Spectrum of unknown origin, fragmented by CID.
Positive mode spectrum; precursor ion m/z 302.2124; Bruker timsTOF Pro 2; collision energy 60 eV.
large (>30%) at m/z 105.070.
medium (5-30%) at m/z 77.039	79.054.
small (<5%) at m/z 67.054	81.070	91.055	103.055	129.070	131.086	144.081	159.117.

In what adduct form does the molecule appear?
[M+H]+
Write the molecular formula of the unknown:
C19H27NO2
Structure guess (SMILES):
Cc1cccc(C2(C(=O)NC3CCC(CO)C3)CCCC2)c1
